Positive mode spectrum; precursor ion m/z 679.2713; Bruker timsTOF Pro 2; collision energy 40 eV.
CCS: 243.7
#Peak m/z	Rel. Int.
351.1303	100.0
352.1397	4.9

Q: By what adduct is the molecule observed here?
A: [2M+Na]+
Q: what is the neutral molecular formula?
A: C16H19F3N2O2
Q: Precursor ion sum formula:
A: C32H38F6N4NaO4+
